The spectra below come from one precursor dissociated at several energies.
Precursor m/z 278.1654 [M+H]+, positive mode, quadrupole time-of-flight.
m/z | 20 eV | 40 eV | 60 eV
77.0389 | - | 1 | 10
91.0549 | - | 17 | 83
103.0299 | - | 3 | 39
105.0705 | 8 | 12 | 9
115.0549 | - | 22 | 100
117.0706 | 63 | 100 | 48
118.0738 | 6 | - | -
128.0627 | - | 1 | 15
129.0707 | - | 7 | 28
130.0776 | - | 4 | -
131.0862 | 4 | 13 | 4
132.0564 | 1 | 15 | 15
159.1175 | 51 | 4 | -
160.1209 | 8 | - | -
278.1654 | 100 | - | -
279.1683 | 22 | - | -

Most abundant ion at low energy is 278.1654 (C18H20N3+); at high energy it is 115.0549 (C9H7+).
FRAGMENTS: 159.1175 C12H15+; 132.0564 C7H6N3+; 131.0862 C10H11+; 129.0707 C10H9+; 128.0627 C10H8+; 117.0706 C9H9+; 115.0549 C9H7+; 105.0705 C8H9+
FORMULA: C18H19N3
NAME: 6-[1-(propan-2-yl)-1,2,3,4-tetrahydroisoquinolin-2-yl]pyridine-2-carbonitrile
SMILES: CC(C)C1c2ccccc2CCN1c1cccc(C#N)n1
